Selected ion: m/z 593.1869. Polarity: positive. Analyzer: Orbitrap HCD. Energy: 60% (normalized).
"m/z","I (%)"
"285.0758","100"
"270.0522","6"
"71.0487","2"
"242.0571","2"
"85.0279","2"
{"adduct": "[M+H]+", "candidate_formulas": "C28H32O14 (+0.7 ppm), C31H39ClFO2PS2 (-0.9 ppm), C21H31F6N6O3PS (-4.0 ppm); 408 CHNOPSFCl formulas within 5 ppm", "formula": "C28H32O14", "precursor_ion": "C28H33O14+", "fragments": "285.0758 C16H13O5+, 270.0522 C15H10O5+", "class": "Flavonoids", "name": "Linarin", "smiles": "COc1ccc(-c2cc(=O)c3c(O)cc(OC4OC(COC5OC(C)C(O)C(O)C5O)C(O)C(O)C4O)cc3o2)cc1", "reported_from": "Buddleja officinalis, Cirsium japonicum, among others"}
